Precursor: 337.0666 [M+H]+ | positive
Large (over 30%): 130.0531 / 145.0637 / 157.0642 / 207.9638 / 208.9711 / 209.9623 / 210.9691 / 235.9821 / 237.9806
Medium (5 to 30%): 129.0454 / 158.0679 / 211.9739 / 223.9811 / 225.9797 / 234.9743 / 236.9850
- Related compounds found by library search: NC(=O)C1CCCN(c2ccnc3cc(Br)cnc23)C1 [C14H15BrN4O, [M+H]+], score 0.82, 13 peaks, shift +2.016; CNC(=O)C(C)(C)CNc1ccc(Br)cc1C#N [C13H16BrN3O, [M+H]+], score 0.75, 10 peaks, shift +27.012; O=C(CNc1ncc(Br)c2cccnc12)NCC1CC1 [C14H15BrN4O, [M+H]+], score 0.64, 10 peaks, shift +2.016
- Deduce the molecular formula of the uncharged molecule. C14H17BrN4O
- Proposed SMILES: CNC(=O)C(C)(C)CNc1ccnc2cc(Br)cnc12
- Instrument: Bruker timsTOF Pro 2
- Energy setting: 60 eV
- CCS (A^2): 171.8
